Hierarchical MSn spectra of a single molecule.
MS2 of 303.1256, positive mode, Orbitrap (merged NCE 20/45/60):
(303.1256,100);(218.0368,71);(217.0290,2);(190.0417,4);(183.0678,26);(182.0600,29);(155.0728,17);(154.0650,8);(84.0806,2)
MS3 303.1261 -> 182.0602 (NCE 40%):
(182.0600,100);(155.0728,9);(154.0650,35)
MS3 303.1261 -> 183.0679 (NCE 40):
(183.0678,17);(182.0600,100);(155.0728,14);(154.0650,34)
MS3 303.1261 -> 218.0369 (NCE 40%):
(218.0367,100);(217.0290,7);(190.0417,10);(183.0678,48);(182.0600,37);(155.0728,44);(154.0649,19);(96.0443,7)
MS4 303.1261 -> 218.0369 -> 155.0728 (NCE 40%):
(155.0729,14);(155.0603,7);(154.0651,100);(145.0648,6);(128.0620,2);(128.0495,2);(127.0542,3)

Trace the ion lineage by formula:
C17H20ClN2O+ -(C5H12ClN)-> C12H8NO+
C17H20ClN2O+ -(C5H11N)-> C12H9ClNO+ -(CClO)-> C11H9N+
adduct: [M+H]+
formula: C17H19ClN2O
smiles: Clc1ccccc1Oc1ncccc1CN1CCCCC1
name: 2-(2-chlorophenoxy)-3-(1-piperidinylmethyl)pyridine
